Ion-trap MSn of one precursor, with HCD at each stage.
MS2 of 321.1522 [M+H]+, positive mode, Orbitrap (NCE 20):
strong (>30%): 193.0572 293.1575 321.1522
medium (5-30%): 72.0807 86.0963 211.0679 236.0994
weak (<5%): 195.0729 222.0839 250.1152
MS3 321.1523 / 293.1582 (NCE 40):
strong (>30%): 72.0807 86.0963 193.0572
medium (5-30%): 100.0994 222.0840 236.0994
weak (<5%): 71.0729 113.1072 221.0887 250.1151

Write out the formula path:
C16H19F2N4O+, minus CO gives C15H19F2N4+
Formula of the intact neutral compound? C16H18F2N4O. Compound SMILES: CC1CN(Cc2ccn(-c3c(F)cccc3F)n2)CC(=O)N1C.
